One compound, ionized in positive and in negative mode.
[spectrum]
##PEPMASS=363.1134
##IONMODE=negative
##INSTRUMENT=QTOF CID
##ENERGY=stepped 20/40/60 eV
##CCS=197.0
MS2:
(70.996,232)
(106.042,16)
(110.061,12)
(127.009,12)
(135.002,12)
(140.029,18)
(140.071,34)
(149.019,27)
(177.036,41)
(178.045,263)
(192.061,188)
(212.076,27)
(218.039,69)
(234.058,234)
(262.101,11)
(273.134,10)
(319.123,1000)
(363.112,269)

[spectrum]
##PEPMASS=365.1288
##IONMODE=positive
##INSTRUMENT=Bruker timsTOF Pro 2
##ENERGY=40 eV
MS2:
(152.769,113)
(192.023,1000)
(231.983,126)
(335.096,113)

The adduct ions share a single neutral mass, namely 364.1207 from 363.1134 as [M-H]-, 364.1215 from 365.1288 as [M+H]+.
Q: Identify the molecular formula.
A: C16H20N4O4S
Q: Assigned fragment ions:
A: from the [M+H]+ precursor, 335.096 C15H17N3O4S+, 192.023 C8H6N3OS+
Q: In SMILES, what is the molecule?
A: Cc1nc(-c2cnn(C)c2)sc1C(=O)N(CC(=O)O)C1CCOCC1
Q: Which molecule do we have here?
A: 2-{1-[4-methyl-2-(1-methyl-1H-pyrazol-4-yl)-1,3-thiazol-5-yl]-N-(oxan-4-yl)formamido}acetic acid
